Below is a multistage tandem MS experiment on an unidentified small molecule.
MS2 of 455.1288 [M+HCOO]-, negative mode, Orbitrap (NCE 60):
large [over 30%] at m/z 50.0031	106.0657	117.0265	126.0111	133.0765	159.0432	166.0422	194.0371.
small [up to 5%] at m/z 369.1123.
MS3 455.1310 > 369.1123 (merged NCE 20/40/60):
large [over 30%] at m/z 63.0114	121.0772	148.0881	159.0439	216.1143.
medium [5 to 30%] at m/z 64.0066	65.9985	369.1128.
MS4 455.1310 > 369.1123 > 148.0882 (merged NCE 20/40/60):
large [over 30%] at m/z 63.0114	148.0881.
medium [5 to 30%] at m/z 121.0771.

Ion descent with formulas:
C20H22ClF2N4O4- -(CH4F2O2)-> C19H18ClN4O2- -(C11H8ClNO2)-> C8H10N3-
- Write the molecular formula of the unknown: C19H21ClF2N4O2
- Compound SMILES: CC(C)Cn1ncc(C(=O)NC2CCN(c3ccc(Cl)cc3)C2=O)c1C(F)F
